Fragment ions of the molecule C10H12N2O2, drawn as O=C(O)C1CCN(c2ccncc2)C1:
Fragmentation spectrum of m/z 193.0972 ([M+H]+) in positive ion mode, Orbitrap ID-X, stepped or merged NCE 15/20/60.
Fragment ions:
large: m/z 193.097 [C10H13N2O2+] 107.060 [C6H7N2+]
medium: m/z 80.049 [C5H6N+] 147.091 [C9H11N2+]
small: m/z 79.041 [C5H5N+] 108.068 [C6H8N2+]
